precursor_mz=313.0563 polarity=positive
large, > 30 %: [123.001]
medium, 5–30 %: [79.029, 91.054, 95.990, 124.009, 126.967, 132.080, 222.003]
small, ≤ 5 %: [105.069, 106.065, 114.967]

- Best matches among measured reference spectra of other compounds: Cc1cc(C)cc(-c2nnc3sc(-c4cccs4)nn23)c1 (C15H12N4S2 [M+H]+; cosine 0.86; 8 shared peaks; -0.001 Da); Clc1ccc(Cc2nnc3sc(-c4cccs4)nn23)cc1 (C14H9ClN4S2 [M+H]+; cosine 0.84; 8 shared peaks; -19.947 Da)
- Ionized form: [M+H]+
- Assigned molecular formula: C15H12N4S2
- Which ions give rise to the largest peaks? 222.003 C8H6N4S2+, 105.069 C8H9+, 91.054 C7H7+
- Identify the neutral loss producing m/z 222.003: C7H7
- Elucidated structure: c1ccc(CCc2nnc3sc(-c4cccs4)nn23)cc1
- Instrument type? Orbitrap ID-X
- Energy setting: NCE 60%
